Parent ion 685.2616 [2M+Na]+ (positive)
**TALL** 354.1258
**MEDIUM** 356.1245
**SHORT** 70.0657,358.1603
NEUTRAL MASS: 331.1354
FORMULA: C17H21N3O2S
PRECURSOR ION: C34H42N6NaO4S2+
SMILES: O=C(CCCc1cccs1)N1CCCC1c1noc(C2CC2)n1
INSTRUMENT: Bruker timsTOF Pro 2
COLLISION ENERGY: 20/40/60 eV combined
CCS: 254.5
